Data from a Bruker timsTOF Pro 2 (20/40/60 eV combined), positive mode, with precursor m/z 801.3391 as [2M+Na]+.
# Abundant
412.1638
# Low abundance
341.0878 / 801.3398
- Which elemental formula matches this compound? C23H23N3O3
